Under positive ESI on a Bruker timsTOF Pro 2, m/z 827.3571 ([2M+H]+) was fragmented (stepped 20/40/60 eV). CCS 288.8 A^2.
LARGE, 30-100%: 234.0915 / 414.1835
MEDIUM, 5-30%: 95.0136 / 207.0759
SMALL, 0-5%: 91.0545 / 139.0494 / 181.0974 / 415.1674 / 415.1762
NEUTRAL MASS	413.1739
FORMULA	C25H23N3O3
FRAGMENTS	234.0915 C16H12NO+; 207.0759 C10H11N2O3+; 139.0494 C6H7N2O2+; 95.0136 C5H3O2+; 91.0545 C7H7+
SMILES	c1(C(=O)N2CCN(C(=O)c3ccco3)CC2)cc2ccccc2n1Cc1ccccc1
